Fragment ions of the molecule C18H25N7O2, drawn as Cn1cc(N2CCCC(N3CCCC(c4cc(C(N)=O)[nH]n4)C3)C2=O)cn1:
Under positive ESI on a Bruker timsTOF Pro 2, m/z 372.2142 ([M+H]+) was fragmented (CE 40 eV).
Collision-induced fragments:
150.103,100 = C8H12N3+;230.129,17 = C13H16N3O+;247.156,3 = C13H19N4O+;327.194,17 = C17H23N6O+;355.189,18 = C18H23N6O2+
